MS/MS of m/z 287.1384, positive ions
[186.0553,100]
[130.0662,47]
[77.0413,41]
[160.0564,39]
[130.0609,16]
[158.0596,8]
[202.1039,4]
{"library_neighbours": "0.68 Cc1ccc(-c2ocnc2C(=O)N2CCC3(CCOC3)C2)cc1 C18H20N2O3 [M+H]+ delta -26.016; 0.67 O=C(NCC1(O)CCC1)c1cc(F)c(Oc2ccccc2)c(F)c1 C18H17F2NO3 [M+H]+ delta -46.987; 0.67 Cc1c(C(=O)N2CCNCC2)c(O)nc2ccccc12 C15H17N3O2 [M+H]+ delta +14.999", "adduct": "[M+H]+", "neutral_mass": "286.1317", "formula": "C16H18N2O3", "smiles": "COCC1CCN1C(=O)c1cnc2cc(C)ccc2c1O", "instrument": "Bruker timsTOF Pro 2", "collision_energy": "60 eV", "ccs": "165.1"}
